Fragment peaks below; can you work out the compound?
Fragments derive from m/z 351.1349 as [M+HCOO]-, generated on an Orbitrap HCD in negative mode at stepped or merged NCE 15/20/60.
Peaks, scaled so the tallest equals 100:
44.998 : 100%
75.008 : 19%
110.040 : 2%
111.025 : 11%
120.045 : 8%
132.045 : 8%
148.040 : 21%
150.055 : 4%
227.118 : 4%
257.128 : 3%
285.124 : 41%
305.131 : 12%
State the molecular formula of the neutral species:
C16H19FN2O3
Propose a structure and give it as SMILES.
Cn1cccc1C(O)CCNC(=O)COc1ccccc1F
